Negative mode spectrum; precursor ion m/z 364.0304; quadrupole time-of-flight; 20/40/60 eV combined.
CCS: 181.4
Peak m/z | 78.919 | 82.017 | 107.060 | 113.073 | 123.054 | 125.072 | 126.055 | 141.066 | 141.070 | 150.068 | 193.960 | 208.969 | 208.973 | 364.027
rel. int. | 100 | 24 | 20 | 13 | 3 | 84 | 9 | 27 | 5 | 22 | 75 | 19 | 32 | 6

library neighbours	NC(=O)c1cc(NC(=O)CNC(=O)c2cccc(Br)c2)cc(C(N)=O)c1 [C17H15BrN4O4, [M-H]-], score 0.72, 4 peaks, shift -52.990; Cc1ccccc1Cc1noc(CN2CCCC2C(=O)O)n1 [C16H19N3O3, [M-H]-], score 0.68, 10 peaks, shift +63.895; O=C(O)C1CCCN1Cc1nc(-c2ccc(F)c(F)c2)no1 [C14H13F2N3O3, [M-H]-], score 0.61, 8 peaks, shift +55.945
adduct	[M-H]-
formula	C15H16BrN3O3
precursor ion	C15H15BrN3O3-
groups	carboxylic acid; tertiary amine; benzene ring; pyrrolidine; aryl bromide
name	1-({3-[(3-bromophenyl)methyl]-1,2,4-oxadiazol-5-yl}methyl)pyrrolidine-2-carboxylic acid
smiles	O=C(O)C1CCCN1Cc1nc(Cc2cccc(Br)c2)no1
